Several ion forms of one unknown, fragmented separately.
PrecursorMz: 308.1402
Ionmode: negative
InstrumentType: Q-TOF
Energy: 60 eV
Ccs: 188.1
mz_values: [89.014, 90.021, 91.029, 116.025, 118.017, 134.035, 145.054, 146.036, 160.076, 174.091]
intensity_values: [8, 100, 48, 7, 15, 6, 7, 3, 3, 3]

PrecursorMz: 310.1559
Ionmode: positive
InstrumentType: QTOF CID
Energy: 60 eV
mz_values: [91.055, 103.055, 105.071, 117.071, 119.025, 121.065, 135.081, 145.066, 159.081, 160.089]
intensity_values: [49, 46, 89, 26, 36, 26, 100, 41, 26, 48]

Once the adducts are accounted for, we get 309.1475 from 308.1402 as [M-H]-; 309.1486 from 310.1559 as [M+H]+.
Candidate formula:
C18H19N3O2
Interpreted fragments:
from the [M-H]- precursor, 145.054 C9H7NO-, 118.017 C6H2N2O-, 91.029 C5H3N2-, 90.021 C5H2N2-, 89.014 C5HN2-
Annotation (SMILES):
COc1ccc2c(c1)C(C)CN(C(=O)c1cc(C#N)c[nH]1)CC2
